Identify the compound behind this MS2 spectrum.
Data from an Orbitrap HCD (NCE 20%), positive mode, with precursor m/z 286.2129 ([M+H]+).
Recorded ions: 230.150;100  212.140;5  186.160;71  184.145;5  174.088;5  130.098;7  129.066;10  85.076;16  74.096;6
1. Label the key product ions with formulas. 230.150 C10H20N3O3+, 186.160 C9H20N3O+, 130.098 C5H12N3O+, 129.066 C5H9N2O2+, 85.076 C4H9N2+
2. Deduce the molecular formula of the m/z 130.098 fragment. C5H12N3O+
3. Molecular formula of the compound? C14H27N3O3
4. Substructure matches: amide, secondary amine, carbamate, piperazine
5. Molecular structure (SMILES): CC(C)(C)NC(=O)C1CN(C(=O)OC(C)(C)C)CCN1
